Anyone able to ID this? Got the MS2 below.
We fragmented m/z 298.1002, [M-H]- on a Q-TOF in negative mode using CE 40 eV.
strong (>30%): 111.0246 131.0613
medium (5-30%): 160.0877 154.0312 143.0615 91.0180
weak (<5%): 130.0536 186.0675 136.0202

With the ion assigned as [M-H]-, the free molecule has mass 298.1002 + 1.0073 = 299.1075.
33 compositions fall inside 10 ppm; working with C16H14FN3O2 (+1.6 ppm; RDBE 11).
Fragment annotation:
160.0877 C9H10N3-, loss of C7H3FO2
154.0312 C7H5FNO2-, loss of C9H8N2
143.0615 C9H7N2-, loss of C7H6FNO2
131.0613 C8H7N2-, loss of C8H6FNO2
111.0246 C6H4FO-, loss of C10H9N3O
Possible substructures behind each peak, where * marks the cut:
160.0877 *NCCc1nc2ccccc2[nH]1
154.0312 *NC(=O)c1c(O)cccc1F
143.0615 *CCc1nc2ccccc2[nH]1
131.0613 *Cc1nc2ccccc2[nH]1
The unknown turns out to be N-[2-(1H-1,3-benzodiazol-2-yl)ethyl]-2-fluoro-6-hydroxybenzamide; its formula is C16H14FN3O2 and its SMILES is c1(O)cccc(F)c1C(=O)NCCc1nc2ccccc2[nH]1.
